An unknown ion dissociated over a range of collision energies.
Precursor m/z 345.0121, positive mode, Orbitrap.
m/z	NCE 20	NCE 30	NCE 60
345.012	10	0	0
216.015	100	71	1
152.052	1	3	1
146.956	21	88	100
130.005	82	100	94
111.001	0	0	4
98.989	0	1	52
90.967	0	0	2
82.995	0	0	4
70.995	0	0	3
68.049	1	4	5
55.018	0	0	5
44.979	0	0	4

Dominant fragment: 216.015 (C8H10NO2S2+) at low energy, 146.956 (C4H3O2S2+) at high energy.
adduct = [M+H]+
fragments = 216.015 C8H10NO2S2+; 146.956 C4H3O2S2+; 130.005 C5H5ClNO+
formula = C13H13ClN2O3S2
smiles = C1CN(S(=O)(=O)c2cccs2)CC1Oc1ccncc1Cl
